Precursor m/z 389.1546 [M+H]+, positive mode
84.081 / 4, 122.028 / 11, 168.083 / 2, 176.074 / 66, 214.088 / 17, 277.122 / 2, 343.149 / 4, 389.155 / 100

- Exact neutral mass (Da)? 388.1468
- Formulas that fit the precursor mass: C25H21FO3 (-0.4 ppm), C17H25FN2O5S (+1.3 ppm), C18H18F2N6O2 (+3.6 ppm), C15H31Cl2N2O3P (+6.2 ppm), C12H23F3N6O3S (-8.0 ppm); 127 CHNOPSFCl formulas within 10 ppm
- Neutral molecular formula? C17H25FN2O5S
- Give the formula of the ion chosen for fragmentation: C17H26FN2O5S+
- Identify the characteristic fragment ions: 84.081 = tetrahydropyridinium (piperidine type)
- SMILES: CCS(=O)(=O)N1CCC(N(CCOc2ccccc2F)CC(=O)O)CC1
- MS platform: Bruker timsTOF Pro 2
- Which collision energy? 20 eV
- CCS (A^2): 188.8
